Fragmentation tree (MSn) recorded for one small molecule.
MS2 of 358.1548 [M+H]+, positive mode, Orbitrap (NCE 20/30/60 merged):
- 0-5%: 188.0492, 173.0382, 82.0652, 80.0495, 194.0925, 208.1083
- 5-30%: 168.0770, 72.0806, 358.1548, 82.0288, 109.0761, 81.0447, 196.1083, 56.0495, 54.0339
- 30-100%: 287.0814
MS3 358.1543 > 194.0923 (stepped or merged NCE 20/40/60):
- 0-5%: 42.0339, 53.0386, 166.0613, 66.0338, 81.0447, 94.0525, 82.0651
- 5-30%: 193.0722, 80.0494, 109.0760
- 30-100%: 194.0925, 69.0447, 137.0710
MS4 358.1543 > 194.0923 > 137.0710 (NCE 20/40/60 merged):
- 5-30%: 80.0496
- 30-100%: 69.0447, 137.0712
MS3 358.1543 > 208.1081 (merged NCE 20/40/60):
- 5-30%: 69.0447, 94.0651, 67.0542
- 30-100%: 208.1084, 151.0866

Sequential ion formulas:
C14H24N5O4S+ -(C5H12N2O2S)-> C9H12N3O2+ -(C2H3NO)-> C7H9N2O+
C14H24N5O4S+ -(C4H10N2O2S)-> C10H14N3O2+
{"formula": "C14H23N5O4S", "smiles": "Cn1c(N2CCC(NS(=O)(=O)N3CCCC3)C2)cc(=O)n(C)c1=O"}
